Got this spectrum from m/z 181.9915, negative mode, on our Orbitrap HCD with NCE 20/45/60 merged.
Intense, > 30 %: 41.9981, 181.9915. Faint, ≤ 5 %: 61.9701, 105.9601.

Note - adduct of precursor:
[M-H]-
Formula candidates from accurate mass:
C5H7F2NS2 (-0.1 ppm), C7H5NO3S (-1.3 ppm), C4H3F2NO5 (+4.6 ppm)
Chemical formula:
C7H5NO3S
Precursor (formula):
C7H4NO3S-
Fragment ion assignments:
41.9981 CNO-
Q: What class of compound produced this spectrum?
Organoheterocyclic compounds > Benzothiazoles
Canonical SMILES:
O=C1NS(=O)(=O)c2ccccc21
Name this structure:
saccharin
